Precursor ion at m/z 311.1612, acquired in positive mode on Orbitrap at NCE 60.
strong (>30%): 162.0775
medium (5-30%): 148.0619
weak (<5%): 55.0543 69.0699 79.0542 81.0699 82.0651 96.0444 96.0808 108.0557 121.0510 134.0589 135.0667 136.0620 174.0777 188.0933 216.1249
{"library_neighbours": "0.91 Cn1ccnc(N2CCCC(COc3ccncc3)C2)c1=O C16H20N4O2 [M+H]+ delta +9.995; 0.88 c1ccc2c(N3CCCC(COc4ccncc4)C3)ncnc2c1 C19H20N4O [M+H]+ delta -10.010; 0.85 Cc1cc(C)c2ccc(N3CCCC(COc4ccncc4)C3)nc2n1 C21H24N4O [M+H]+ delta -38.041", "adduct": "[M+H]+", "formula": "C16H18N6O", "rdbe": "11", "smiles": "c1cc(OCC2CCCN(c3ccc4nncn4n3)C2)ccn1"}
